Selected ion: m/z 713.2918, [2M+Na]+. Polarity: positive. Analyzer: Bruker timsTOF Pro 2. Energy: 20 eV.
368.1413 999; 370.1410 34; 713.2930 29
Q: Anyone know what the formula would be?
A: C18H23N3O2S
